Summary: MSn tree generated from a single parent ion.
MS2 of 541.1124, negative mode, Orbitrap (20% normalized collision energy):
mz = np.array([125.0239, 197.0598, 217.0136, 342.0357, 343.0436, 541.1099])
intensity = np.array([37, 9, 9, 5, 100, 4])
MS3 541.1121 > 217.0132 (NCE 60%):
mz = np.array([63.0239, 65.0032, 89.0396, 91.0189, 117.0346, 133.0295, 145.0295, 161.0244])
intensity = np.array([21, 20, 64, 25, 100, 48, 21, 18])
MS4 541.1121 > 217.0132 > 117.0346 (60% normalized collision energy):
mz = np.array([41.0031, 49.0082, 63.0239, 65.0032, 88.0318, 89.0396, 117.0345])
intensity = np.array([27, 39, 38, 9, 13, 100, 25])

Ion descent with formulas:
C30H21O10- -(C19H16O5)-> C11H5O5- -(C3O4)-> C8H5O-
Ionization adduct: [M-H]-
Formula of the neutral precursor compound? C30H22O10
Chemical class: Chalcones and dihydrochalcones
What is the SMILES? O=C(c1c(O)cc(O)cc1O)C(c1coc2cc(O)cc(O)c2c1=O)C(c1ccc(O)cc1)c1ccc(O)cc1
Any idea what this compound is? Chamaechromone
Family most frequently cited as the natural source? Thymelaeaceae
